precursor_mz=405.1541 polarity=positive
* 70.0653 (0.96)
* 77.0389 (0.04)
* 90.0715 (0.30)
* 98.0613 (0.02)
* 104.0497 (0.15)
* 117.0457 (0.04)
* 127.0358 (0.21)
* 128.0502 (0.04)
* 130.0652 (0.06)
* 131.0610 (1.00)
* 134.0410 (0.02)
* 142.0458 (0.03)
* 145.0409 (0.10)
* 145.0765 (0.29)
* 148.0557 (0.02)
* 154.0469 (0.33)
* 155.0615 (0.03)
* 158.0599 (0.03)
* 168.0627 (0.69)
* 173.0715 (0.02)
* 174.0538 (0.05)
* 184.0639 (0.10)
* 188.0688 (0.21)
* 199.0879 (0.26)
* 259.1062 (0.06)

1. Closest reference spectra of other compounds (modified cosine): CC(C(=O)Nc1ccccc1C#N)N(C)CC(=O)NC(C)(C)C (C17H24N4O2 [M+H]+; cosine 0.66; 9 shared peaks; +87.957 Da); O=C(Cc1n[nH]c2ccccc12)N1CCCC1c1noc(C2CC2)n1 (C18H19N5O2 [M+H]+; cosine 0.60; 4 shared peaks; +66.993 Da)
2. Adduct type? [M+H]+
3. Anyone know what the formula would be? C20H19F3N4O2
4. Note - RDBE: 12
5. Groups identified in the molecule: amide, tertiary amine, nitrile, benzene ring, trifluoromethyl
6. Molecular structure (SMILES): CC(C(=O)Nc1ccccc1C#N)N(C)CC(=O)Nc1ccccc1C(F)(F)F
7. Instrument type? Bruker timsTOF Pro 2
8. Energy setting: 60 eV
9. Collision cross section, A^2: 189.3
